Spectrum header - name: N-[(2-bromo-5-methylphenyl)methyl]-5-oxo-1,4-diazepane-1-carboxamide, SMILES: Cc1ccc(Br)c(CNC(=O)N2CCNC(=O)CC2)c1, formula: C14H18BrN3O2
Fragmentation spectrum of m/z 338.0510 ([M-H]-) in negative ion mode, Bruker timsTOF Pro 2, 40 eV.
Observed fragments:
Big peaks at m/z 113.072 [C5H9N2O-].
Mid-size peaks at m/z 78.918 [Br-], 114.010.
Ion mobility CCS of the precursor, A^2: 172.8
